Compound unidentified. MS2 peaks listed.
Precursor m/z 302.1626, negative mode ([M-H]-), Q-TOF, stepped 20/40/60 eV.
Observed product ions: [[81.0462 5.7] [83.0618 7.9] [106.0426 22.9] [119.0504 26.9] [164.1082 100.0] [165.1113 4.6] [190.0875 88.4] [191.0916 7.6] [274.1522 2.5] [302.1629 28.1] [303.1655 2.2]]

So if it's [M-H]-, the molecule itself is 302.1626 + 1.0073 = 303.1699 Da.
formula_candidates=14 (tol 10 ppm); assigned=C15H21N5O2; error=+1.2 ppm; rdbe=8
Fragment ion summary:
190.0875 C11H12NO2-, loss of C4H8N4
164.1082 C10H14NO-, loss of C5H6N4O
119.0504 C8H7O-, loss of C7H13N5O
106.0426 C5H4N3-, loss of C10H16N2O2
81.0462 C4H5N2-, loss of C11H15N3O2
Bond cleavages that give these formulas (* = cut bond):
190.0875 *C(=O)NC(C)CCc1ccc(O)cc1
164.1082 *NC(C)CCc1ccc(O)cc1
119.0504 *CCc1ccc(O)cc1
The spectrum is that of 1-(2-aminoethyl)-N-[4-(4-hydroxyphenyl)butan-2-yl]-1H-1,2,3-triazole-4-carboxamide, C15H21N5O2, SMILES n1nc(C(=O)NC(C)CCc2ccc(O)cc2)cn1CCN.
